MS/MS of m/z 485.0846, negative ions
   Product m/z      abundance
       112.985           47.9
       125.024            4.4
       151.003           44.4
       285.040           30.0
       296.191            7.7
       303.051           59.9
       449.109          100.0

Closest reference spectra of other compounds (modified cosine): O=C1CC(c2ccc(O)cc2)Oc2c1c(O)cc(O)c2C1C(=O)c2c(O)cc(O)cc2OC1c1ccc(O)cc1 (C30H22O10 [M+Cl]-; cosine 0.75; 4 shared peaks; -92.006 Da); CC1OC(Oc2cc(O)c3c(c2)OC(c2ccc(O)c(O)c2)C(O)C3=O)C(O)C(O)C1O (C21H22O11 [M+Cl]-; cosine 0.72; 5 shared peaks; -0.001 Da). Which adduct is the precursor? [M+Cl]-. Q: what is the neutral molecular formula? C21H22O11. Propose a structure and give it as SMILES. CC1OC(OC2C(=O)c3c(O)cc(O)cc3OC2c2ccc(O)c(O)c2)C(O)C(O)C1O. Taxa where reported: Smilax glabra, Vitis vinifera, among others. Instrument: Orbitrap ID-X. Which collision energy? 20% (normalized).
